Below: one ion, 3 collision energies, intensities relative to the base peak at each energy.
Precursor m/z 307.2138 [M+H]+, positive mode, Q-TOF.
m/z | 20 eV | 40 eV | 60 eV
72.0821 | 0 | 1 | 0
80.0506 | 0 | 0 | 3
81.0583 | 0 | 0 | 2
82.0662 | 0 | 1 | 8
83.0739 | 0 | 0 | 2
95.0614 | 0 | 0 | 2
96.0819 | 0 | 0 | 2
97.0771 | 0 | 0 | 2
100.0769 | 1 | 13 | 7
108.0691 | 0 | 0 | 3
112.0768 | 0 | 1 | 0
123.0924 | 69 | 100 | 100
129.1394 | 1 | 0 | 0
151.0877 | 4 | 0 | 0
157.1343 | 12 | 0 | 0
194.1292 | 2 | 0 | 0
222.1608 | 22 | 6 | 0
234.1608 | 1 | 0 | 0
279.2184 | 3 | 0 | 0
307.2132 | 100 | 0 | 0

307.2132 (C16H27N4O2+) dominates at low energy and 123.0924 (C7H11N2+) at high energy.
Question: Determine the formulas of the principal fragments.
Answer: 222.1608 C12H20N3O+, 157.1343 C8H17N2O+, 123.0924 C7H11N2+, 100.0769 C5H10NO+
Question: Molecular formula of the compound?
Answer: C16H26N4O2
Question: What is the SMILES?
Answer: CCC1C(=O)N(CC)CCN1C(=O)C(C)c1c(C)n[nH]c1C
